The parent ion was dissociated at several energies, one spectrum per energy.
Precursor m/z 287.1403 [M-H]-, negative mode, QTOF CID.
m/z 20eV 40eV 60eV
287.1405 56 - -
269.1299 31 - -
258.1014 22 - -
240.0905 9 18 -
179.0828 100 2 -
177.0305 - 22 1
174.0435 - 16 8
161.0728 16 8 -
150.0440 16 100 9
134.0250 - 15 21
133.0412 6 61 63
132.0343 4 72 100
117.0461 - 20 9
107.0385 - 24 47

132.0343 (C7H4N2O-) becomes the base peak at high energy, while 179.0828 (C9H11N2O2-) holds that role at low energy.
For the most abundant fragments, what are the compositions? 269.1299 C16H17N2O2-; 258.1014 C14H14N2O3-; 240.0905 C14H12N2O2-; 179.0828 C9H11N2O2-; 177.0305 C8H5N2O3-; 174.0435 C9H6N2O2-; 161.0728 C9H9N2O-; 150.0440 C7H6N2O2-. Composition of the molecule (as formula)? C16H20N2O3. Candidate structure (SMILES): N(C(=O)CC1C=CCC1)c1ccc(OCC)cc1C(N)=O.
